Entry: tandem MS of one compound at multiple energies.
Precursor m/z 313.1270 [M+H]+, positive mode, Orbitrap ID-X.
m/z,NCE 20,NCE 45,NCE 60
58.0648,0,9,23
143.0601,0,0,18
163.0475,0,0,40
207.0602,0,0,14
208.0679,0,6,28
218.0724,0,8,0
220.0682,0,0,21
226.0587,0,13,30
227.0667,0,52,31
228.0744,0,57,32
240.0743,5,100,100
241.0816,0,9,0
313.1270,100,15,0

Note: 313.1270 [C14H16F3N4O+] is the top peak at low CE, replaced by 240.0743 [C11H9F3N3+] once the energy is high.
fragments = 240.0743 C11H9F3N3+; 228.0744 C10H9F3N3+; 226.0587 C10H7F3N3+; 220.0682 C11H8F2N3+; 208.0679 C10H8F2N3+; 207.0602 C10H7F2N3+; 143.0601 C9H7N2+; 58.0648 C3H8N+
formula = C14H15F3N4O
smiles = CCNC(=O)CN(C)c1nc(C(F)(F)F)nc2ccccc12
